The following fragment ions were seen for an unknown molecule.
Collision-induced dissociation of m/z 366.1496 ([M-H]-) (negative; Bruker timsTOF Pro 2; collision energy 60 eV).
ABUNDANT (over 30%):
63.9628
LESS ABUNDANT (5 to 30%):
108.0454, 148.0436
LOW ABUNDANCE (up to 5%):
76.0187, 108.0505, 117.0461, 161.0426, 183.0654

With [M-H]- as the ion type, we get M = 366.1496 + 1.0073 = 367.1569.
Of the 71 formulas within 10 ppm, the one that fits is C17H25N3O4S (+0.8 ppm, RDBE 7).
Key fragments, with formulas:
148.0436 C5H10NO2S-, loss of C12H14N2O2
108.0454 C6H6NO-, loss of C11H18N2O3S
63.9628 O2S-, loss of C17H24N3O2
The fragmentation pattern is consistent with COc1ccc(C(=O)N2CCCC(S(=O)(=O)NC3CCCC3)C2)cn1, formula C17H25N3O4S.
